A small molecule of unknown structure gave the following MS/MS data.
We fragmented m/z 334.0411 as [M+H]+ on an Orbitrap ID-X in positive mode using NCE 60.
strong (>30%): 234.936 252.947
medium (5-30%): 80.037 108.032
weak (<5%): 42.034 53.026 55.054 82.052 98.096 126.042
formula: C11H16IN3O
smiles: CC1CCCCN1C(=O)c1nn(C)cc1I
